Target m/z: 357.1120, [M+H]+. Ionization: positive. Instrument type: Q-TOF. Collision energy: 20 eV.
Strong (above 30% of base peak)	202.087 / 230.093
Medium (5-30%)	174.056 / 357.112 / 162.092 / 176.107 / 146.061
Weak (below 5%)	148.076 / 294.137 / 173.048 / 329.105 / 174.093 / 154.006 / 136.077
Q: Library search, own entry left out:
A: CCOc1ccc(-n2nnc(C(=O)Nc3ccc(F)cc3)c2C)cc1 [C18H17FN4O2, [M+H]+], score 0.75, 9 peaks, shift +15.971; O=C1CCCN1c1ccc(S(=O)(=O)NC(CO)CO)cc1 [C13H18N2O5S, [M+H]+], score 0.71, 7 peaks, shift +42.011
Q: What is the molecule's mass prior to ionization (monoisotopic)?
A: 356.1040
Q: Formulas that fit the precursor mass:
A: C18H17ClN4O2 (+2.0 ppm), C14H23F2O4PS (+6.9 ppm), C11H21F4O6P (+9.9 ppm); 110 CHNOPSFCl formulas within 10 ppm
Q: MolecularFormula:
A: C18H17ClN4O2
Q: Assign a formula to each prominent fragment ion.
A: 230.093 C12H12N3O2+
Q: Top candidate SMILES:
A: c1cccc(Cl)c1NC(=O)c1nnn(-c2ccc(OCC)cc2)c1C
Q: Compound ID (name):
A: N-(2-chlorophenyl)-1-(4-ethoxyphenyl)-5-methyl-1H-1,2,3-triazole-4-carboxamide
